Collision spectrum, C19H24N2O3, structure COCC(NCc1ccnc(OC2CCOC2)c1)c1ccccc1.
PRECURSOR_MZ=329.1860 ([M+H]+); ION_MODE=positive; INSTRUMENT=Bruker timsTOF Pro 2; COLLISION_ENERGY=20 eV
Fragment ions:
abundant | 135.081 [C9H11O+]; 195.113 [C10H15N2O2+]
less abundant | 103.055 [C8H7+]; 105.070 [C8H9+]; 125.071 [C6H9N2O+]; 329.187 [C19H25N2O3+]
low abundance | 117.071 [C9H9+]
Collision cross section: 187.4
